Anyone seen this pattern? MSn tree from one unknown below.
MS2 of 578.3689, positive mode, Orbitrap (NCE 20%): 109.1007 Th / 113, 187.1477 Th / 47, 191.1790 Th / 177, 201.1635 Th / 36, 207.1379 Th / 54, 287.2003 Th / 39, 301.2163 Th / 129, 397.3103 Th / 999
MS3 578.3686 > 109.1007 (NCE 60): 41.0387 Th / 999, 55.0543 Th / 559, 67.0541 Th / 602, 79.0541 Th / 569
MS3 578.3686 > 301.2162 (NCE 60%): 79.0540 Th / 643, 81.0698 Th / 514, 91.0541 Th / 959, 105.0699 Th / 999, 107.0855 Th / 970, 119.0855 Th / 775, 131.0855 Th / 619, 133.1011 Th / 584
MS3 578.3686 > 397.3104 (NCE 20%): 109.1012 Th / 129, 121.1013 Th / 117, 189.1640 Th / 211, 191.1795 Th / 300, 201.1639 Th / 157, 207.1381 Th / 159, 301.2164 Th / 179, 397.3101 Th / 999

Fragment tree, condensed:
C32H52NO8+ -(C24H39NO8)-> C8H13+
C32H52NO8+ -(C12H23NO6)-> C20H29O2+
C32H52NO8+ -(C5H11NO6)-> C27H41O2+
- Precursor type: [M+NH4]+
- What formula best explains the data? C32H48O8
- To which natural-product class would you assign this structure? Terpenoids / Triterpenoids
- Putative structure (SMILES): CC(=O)OC1CC2C3(C)CCC(OC(=O)CC(=O)O)C(C)(C)C3CCC2(C)C2(C)CCC(C3(C)CCC(=O)O3)C12
